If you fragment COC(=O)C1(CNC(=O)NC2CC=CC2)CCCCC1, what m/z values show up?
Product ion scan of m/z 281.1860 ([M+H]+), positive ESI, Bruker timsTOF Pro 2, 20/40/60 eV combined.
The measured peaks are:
mz|abundance
83.0866|0.17
95.0864|0.40
112.1130|0.82
140.1078|0.33
172.1339|0.64
183.1137|0.23
221.1656|0.52
249.1605|1.00
Ion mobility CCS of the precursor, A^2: 167.4
